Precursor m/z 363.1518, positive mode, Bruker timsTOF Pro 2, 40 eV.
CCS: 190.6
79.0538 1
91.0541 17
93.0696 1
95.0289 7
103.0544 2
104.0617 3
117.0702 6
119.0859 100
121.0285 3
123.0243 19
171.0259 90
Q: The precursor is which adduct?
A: [M+H]+
Q: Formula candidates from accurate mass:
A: C19H20F2N2O3 (+0.9 ppm), C16H27ClF4S (-3.6 ppm), C13H25ClF2N2O5 (+7.0 ppm), C14H26F4N2S2 (-7.8 ppm); 89 CHNOPSFCl formulas within 10 ppm
Q: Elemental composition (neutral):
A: C19H20F2N2O3
Q: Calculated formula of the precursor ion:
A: C19H21F2N2O3+
Q: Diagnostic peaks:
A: 91.0541 = benzyl/tropylium
Q: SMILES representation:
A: CCc1ccc(CNC(=O)CNC(=O)c2ccccc2OC(F)F)cc1
